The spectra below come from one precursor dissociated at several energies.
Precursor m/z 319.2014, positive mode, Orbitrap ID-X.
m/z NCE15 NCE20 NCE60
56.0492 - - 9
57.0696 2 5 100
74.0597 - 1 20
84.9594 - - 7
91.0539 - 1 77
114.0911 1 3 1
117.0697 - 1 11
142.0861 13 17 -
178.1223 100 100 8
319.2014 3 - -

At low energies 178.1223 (C11H16NO+) dominates the spectrum; 57.0696 (C4H9+) does so at high energies.
What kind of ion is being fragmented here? [M+H]+. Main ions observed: 178.1223 C11H16NO+; 142.0861 C7H12NO2+; 117.0697 C9H9+; 91.0539 C7H7+; 74.0597 C3H8NO+; 57.0696 C4H9+. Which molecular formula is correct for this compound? C18H26N2O3. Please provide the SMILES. CC(C)(C)C(=O)NCC(=O)N1CCOC(Cc2ccccc2)C1.
